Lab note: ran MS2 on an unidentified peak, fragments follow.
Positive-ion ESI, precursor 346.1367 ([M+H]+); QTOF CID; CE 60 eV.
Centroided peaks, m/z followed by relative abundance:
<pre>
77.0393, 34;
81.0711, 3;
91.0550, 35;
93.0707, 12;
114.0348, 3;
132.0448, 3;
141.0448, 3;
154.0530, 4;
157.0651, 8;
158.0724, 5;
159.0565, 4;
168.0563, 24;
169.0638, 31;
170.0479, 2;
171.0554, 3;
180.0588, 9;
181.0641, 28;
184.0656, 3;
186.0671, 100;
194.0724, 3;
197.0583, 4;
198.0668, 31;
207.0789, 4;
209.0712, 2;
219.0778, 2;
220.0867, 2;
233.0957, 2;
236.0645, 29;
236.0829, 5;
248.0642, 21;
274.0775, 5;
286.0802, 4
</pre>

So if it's [M+H]+, the molecule itself is 346.1367 - 1.0073 = 345.1294 Da.
Within 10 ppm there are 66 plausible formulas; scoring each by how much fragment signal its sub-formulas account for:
C20H21ClFNO -0.4 ppm, 99%
C13H15N9O3 -1.0 ppm, 99%
C18H17F2N3O2 +1.6 ppm, 99%
C21H16FN3O +4.9 ppm, 99%
C18H20FN3OS -4.9 ppm, 99%
In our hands C18H17F2N3O2 and C13H15N9O3 covered the product ions equally; we went with C18H17F2N3O2 (+1.6 ppm, RDBE 11).
Major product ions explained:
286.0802 C15H10F2N3O+, loss of C3H8O
274.0775 C17H9FN3+, loss of CH9FO2
248.0642 C12H8F2N3O+, loss of C6H10O
236.0645 C11H8F2N3O+, loss of C7H10O
171.0554 C10H7N2O+, loss of C8H11F2NO
154.0530 C10H6N2+, loss of C8H12F2NO2
81.0711 C6H9+, loss of C12H9F2N3O2
Fragment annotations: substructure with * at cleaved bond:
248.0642 *CNc1c(C#N)cnc2ccc(OC(F)F)cc12
236.0645 *Nc1c(C#N)cnc2ccc(OC(F)F)cc12
171.0554 *Oc1ccc2ncc(C#N)c(*)c2c1
154.0530 *c1ccc2ncc(C#N)c(*)c2c1
Formula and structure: C18H17F2N3O2; N#Cc1cnc2ccc(OC(F)F)cc2c1NCC1CC2CCC1O2
